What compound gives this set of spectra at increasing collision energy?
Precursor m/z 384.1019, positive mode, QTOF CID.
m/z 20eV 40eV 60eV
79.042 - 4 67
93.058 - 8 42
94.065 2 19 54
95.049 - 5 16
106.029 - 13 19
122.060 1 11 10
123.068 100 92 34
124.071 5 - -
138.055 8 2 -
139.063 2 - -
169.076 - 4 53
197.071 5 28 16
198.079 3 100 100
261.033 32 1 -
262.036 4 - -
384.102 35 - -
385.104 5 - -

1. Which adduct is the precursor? [M+H]+
2. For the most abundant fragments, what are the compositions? 261.033 C12H9N2O3S+, 197.071 C12H9N2O+, 169.076 C11H9N2+, 123.068 C7H9NO+, 122.060 C7H8NO+, 106.029 C6H4NO+, 95.049 C6H7O+, 94.065 C6H8N+
3. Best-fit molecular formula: C19H17N3O4S
4. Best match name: N-{4-[(3-methoxyphenyl)sulfamoyl]phenyl}pyridine-4-carboxamide
5. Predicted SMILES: COc1cccc(NS(=O)(=O)c2ccc(NC(=O)c3ccncc3)cc2)c1
